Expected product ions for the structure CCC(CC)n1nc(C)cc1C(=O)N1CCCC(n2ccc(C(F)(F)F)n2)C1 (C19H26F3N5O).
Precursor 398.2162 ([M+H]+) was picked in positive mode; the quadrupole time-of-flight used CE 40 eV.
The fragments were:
109.0404:100[C5H5N2O+] 192.1141:41[C10H14N3O+] 84.0817:27[C5H10N+] 220.1066:18[C9H13F3N3+] 288.1263:14[C14H15FN5O+] 138.0672:10[C6H8N3O+] 328.1390:6[C14H17F3N5O+] 205.0528:2
